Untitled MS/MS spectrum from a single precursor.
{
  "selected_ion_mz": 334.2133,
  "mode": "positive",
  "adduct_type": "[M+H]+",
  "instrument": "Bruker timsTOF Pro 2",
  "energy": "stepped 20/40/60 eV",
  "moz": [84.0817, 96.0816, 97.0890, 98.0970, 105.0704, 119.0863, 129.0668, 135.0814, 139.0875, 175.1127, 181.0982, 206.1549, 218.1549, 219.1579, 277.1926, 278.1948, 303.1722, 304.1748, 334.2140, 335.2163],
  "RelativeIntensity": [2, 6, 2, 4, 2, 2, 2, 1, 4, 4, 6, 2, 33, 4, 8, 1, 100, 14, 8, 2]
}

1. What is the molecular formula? C18H27N3O3
2. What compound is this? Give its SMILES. CNC(=O)NC(=O)CCN1CCC(Oc2cc(C)ccc2C)CC1
3. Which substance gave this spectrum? 1-{3-[4-(2,5-dimethylphenoxy)piperidin-1-yl]propanoyl}-3-methylurea
